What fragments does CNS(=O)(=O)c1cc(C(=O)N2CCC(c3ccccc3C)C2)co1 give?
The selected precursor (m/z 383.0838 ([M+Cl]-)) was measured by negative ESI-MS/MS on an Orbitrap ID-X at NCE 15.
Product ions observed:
- dominant (30-100%): 61.9876 / 337.0876 / 347.1065
